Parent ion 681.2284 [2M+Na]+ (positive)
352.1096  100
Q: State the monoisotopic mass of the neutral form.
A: 329.1198
Q: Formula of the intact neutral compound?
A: C17H19N3O2S
Q: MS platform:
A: Bruker timsTOF Pro 2
Q: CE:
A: 20/40/60 eV combined
Q: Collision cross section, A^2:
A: 256.0
